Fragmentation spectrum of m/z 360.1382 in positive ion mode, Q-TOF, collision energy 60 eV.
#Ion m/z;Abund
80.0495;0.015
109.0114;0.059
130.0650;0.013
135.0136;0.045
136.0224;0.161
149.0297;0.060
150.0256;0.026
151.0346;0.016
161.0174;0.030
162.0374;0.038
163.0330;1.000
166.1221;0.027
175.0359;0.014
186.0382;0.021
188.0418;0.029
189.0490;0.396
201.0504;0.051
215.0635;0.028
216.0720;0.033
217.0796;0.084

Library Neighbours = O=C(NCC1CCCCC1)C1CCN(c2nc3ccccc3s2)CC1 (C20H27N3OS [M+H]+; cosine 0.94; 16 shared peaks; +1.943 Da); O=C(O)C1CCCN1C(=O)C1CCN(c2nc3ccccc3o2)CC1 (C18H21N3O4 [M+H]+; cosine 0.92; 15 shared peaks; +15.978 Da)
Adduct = [M+H]+
Neutral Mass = 359.1304
Formula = C18H21N3O3S
Precursor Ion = C18H22N3O3S+
Smiles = O=C(O)C1CCCN1C(=O)C1CCN(c2nc3ccccc3s2)CC1
Name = 1-[1-(1,3-benzothiazol-2-yl)piperidine-4-carbonyl]pyrrolidine-2-carboxylic acid
